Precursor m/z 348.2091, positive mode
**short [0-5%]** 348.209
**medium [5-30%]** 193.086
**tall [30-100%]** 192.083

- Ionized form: [M+H]+
- Predicted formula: C19H26FN3O2
- Assign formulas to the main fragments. 192.083 C11H11FNO+
- Putative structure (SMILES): c1cc(N2CCCC2)c(F)cc1C(=O)N1CCCC(NC(=O)CC)C1
- Instrument: Bruker timsTOF Pro 2
- Collision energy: 20 eV
- CCS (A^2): 187.1
